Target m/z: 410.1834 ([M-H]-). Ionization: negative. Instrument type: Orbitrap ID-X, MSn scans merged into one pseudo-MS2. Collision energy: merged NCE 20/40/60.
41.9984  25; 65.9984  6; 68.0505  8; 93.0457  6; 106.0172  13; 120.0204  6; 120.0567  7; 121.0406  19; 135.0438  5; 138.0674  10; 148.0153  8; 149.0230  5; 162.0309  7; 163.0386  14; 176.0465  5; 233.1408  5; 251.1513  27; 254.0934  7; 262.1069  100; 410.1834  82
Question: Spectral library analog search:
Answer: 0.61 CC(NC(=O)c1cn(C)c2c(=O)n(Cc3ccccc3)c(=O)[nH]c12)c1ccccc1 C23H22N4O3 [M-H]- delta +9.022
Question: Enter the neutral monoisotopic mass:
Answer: 411.1907
Question: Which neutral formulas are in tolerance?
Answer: C21H25N5O4 (+0.1 ppm), C13H29N7O6S (+1.6 ppm), C17H29F3N3O3P (+2.0 ppm), C21H28ClF2N3O (+4.3 ppm); 46 CHNOPSFCl formulas within 5 ppm
Question: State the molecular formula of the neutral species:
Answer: C21H25N5O4
Question: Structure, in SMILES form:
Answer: C1COCCN1CCNC(=O)c1cn(C)c2c(=O)n(-c3ccc(C)cc3)c(=O)[nH]c12
